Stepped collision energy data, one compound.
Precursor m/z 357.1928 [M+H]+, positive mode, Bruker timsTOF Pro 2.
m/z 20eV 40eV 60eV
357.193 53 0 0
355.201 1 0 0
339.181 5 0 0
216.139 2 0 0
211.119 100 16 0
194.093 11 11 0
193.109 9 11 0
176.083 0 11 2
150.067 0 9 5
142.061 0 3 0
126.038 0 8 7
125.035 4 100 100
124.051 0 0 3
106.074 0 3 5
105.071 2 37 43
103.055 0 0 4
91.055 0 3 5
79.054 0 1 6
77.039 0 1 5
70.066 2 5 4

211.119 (C9H15N4O2+) is most intense at low collision energy but is overtaken by 125.035 (C5H5N2O2+) at high collision energy.
1. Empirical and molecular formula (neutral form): C19H24N4O3
2. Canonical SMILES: C(=O)(NC1CC(NC(=O)CC(C)c2ccccc2)C1)c1cc(O)n(C)n1
